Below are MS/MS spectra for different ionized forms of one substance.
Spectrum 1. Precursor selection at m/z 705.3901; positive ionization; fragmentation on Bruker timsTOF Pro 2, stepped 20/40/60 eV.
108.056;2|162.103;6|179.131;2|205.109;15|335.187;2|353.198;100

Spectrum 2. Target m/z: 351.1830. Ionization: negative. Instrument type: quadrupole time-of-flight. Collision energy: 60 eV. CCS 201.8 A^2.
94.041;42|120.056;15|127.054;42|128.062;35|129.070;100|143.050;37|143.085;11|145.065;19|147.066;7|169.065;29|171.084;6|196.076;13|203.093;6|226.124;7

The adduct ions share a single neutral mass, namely 352.1914 from 705.3901 as [2M+H]+, 352.1903 from 351.1830 as [M-H]-.
FORMULA	C20H24N4O2
FRAGMENTS	from the [2M+H]+ precursor, 353.198 C20H25N4O2+; 205.109 C10H13N4O+; 162.103 C9H12N3+
SMILES	O=C(NC1CCN(c2cccnn2)CC1)C1(O)CCc2ccccc2C1
